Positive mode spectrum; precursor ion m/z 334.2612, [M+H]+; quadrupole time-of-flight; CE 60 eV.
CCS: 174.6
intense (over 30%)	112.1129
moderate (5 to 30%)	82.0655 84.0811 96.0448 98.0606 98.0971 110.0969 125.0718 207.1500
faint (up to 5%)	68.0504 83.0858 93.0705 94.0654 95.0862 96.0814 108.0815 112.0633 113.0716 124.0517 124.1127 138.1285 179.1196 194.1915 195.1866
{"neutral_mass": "333.2529", "precursor_ion": "C18H32N5O+", "fragments": "207.1500 C12H19N2O+, 112.1129 C7H14N+, 96.0448 C5H6NO+", "diagnostic_ions": "84.0811 = tetrahydropyridinium (piperidine type)", "formula": "C18H31N5O", "rdbe": "6", "groups": "amide; tertiary amine; piperidine", "smiles": "CC1CCCCN1CCC1CCN(C(=O)Cc2cnnn2C)CC1"}
